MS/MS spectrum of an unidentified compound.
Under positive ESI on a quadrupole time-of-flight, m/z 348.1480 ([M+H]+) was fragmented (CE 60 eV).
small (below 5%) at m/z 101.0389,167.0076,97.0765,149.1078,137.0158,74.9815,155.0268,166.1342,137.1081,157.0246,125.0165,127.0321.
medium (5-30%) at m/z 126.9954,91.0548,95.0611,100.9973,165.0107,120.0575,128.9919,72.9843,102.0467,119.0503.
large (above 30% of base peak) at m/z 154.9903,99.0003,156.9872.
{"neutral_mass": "347.1401", "formula": "C18H22ClN3O2", "rdbe": "9", "smiles": "CCOc1cc(Cl)ccc1C(=O)N1CCC(Cc2cnn(C)c2)C1"}
